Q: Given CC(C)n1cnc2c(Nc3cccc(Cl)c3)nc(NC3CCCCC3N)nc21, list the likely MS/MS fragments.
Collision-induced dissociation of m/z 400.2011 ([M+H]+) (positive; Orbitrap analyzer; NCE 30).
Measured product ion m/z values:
[56.0493, 5] [81.0696, 18] [98.0961, 25] [261.0648, 17] [303.1122, 76] [341.1279, 9] [383.1748, 100] [400.2013, 18]
